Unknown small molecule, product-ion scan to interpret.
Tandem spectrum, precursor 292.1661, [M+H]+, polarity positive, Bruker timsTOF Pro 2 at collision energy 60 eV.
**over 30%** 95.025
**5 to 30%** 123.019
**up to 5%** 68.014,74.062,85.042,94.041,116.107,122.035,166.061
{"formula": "C15H21N3O3", "smiles": "CC1COCCN(C(=O)c2cnc(OCC3CC3)cn2)C1"}
